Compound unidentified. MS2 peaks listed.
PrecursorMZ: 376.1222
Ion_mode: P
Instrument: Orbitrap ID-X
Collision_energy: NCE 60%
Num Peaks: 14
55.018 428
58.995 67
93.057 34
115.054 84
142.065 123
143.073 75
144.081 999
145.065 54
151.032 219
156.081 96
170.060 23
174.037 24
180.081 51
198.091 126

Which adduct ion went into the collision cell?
[M+H]+
Empirical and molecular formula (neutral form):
C20H17N5OS
SMILES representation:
O=C(CCSc1nnnn1-c1ccccc1)Nc1cccc2ccccc12
Annotated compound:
N-(naphthalen-1-yl)-3-[(1-phenyl-1H-tetrazol-5-yl)sulfanyl]propanamide
